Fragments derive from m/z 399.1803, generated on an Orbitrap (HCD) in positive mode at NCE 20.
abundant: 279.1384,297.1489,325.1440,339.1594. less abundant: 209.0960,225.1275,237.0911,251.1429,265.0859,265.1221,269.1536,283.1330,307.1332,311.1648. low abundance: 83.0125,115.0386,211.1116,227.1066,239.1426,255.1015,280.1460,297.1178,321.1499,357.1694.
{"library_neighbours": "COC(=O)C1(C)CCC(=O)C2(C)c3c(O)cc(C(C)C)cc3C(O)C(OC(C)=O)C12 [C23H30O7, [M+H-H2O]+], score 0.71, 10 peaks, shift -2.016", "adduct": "[M+H-H2O]+", "neutral_mass": "416.1835", "candidate_formulas": "C23H28O7 (+0.2 ppm), C14H22F2N10O3 (-2.0 ppm), C14H25ClF4N8 (+2.2 ppm); 67 CHNOPSFCl formulas within 5 ppm", "formula": "C23H28O7", "precursor_ion": "C23H27O6+", "fragments": "339.1594 C21H23O4+; 325.1440 C20H21O4+; 297.1489 C19H21O3+", "np_class": "Terpenoids; Diterpenoids; Abeoabietane diterpenoids", "smiles": "COC(=O)C1(C)C(=O)C=CC2(C)c3c(O)cc(C(C)C)cc3C(O)C(OC(C)=O)C12", "reported_from": "Leonurus sibiricus, Chaiturus marrubiastrum"}
